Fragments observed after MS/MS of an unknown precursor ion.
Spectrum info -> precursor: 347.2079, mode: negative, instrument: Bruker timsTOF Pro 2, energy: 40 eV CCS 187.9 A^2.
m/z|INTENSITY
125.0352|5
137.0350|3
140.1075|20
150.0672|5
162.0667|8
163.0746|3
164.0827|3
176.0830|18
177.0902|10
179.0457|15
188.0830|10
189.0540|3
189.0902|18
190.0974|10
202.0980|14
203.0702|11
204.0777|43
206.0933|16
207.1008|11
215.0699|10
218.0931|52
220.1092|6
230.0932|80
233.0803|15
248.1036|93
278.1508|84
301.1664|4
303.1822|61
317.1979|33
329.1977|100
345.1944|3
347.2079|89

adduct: [M-H]-
precursor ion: C18H27N4O3-
formula: C18H28N4O3
rdbe: 7
smiles: O1CCN(c2nc(C)c(CCC(=O)N3CCCC3(C)C)c(=O)[nH]2)CC1
name: 5-[3-(2,2-dimethylpyrrolidin-1-yl)-3-oxopropyl]-6-methyl-2-(morpholin-4-yl)-3,4-dihydropyrimidin-4-one
